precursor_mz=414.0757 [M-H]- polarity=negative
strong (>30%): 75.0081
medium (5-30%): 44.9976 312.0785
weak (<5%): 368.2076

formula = C21H18ClNO6
class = Benzoylindoles
name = acemetacin
smiles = COc1ccc2c(c1)c(CC(=O)OCC(=O)O)c(C)n2C(=O)c1ccc(Cl)cc1
instrument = Orbitrap ID-X
collision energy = NCE 20
